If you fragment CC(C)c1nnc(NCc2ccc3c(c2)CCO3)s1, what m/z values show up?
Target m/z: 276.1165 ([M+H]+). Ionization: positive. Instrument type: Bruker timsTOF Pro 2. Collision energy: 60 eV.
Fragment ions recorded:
133.066 100 C9H9O+
105.071 44 C8H9+
77.040 38 C6H5+
79.056 32 C6H7+
103.055 32 C8H7+
115.055 5 C9H7+
118.042 2
91.055 2 C7H7+
Ion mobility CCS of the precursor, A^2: 165.5
